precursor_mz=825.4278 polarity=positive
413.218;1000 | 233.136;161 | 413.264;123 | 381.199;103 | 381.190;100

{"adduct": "[2M+H]+", "neutral_mass": "412.2111", "formula": "C22H28N4O4", "smiles": "COCc1ccc(C(=O)N2CCCC(n3ncc(N4CCOCC4)cc3=O)C2)cc1", "instrument": "Bruker timsTOF Pro 2", "collision_energy": "40 eV", "ccs": "287.6"}
